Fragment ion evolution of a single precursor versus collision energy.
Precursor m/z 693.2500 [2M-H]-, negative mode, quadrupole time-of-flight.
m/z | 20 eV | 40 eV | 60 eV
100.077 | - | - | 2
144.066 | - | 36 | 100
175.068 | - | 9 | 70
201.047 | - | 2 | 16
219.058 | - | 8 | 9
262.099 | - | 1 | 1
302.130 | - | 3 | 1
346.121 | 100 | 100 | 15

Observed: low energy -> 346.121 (C17H17FN3O4-) base peak; high energy -> 144.066 (C6H10NO3-) base peak.
Write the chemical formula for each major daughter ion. 346.121 C17H17FN3O4-; 201.047 C11H6FN2O-; 175.068 C10H8FN2-; 144.066 C6H10NO3-
Composition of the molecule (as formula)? C17H18FN3O4
Any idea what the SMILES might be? O=C(O)CC1CN(C(=O)Cc2ccn(-c3ccc(F)cc3)n2)CCO1
